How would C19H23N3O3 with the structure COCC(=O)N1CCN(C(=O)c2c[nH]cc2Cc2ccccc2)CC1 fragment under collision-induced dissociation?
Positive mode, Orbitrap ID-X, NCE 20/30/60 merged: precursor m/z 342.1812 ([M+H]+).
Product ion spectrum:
{"Mz": [129.069, 156.080, 157.064, 166.065, 167.073, 183.068, 184.076],
 "rel_int": [7, 5, 5, 17, 14, 13, 100],
 "ann": ["", "C11H10N+", "", "C12H8N+", "C12H9N+", "C12H9NO+", "C12H10NO+"]}
